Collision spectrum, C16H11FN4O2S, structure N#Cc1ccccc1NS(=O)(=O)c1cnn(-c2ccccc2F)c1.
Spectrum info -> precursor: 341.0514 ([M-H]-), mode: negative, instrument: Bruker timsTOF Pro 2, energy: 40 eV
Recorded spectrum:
strong (>30%): 141.0461 159.0367
medium (5-30%): 116.0383 127.0297 161.0527 218.0723 230.0728 249.0713 250.0792
weak (<5%): 95.0308 102.0352 110.0411 140.0374 229.0647 341.0533
